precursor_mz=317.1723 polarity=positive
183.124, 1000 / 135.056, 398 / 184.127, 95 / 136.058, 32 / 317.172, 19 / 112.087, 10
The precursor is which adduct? [M+H]+
Mass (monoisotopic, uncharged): 316.1648
Which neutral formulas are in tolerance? C15H20N6O2 (+0.8 ppm), C10H20F4N6O (+4.9 ppm), C9H22F2N6O4 (-6.4 ppm), C9H25ClN6O4 (+7.7 ppm), C13H19F3N6 (+8.5 ppm); 31 CHNOPSFCl formulas within 10 ppm
What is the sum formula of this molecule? C15H20N6O2
Write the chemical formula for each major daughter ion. 183.124 C8H15N4O+, 135.056 C7H7N2O+
Translate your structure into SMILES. CCn1cnnc1C1CN(C(=O)Nc2cncc(C)c2)CCO1
What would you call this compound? 2-(4-ethyl-4H-1,2,4-triazol-3-yl)-N-(5-methylpyridin-3-yl)morpholine-4-carboxamide
MS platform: Bruker timsTOF Pro 2
Which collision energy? 20 eV
CCS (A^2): 174.5
